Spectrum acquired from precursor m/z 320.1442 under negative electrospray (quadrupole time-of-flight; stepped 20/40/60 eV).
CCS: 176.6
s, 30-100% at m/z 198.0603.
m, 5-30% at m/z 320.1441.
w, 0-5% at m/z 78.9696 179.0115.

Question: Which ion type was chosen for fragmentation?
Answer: [M-H]-
Question: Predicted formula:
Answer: C16H23N3O2S
Question: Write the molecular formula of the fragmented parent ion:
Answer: C16H22N3O2S-
Question: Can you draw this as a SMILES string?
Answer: Cc1cc(C)c(S(=O)(=O)NCc2c(C)nn(C)c2C)c(C)c1
Question: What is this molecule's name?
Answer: 2,4,6-trimethyl-N-[(1,3,5-trimethyl-1H-pyrazol-4-yl)methyl]benzene-1-sulfonamide
